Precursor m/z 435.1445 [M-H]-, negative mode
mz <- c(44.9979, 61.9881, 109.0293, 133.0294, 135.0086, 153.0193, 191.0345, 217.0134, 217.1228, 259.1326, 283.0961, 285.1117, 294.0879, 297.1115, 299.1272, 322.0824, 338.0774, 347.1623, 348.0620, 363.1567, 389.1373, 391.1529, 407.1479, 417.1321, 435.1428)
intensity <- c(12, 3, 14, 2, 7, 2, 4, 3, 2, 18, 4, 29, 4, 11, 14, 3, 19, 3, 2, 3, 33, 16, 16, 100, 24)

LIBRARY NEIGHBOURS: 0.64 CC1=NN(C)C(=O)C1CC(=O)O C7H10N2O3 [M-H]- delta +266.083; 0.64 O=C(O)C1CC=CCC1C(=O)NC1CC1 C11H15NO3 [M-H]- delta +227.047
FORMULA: C25H24O7
NEUTRAL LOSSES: H2O (water) to 417.1321; CO (carbon monoxide) to 407.1479
NP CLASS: Shikimates and Phenylpropanoids / Isoflavonoids
GROUPS: ketone, phenol, alcohol, benzene ring, prenyl
SMILES: c1c(O)ccc2c1OC1Oc3c(CC=C(C)C)c4c(c(O)c3C(=O)C21O)C=CC(C)(C)O4
NAME: Erysenegalensein J
REPORTED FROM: Erythrina senegalensis
INSTRUMENT: Orbitrap ID-X
COLLISION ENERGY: NCE 30%
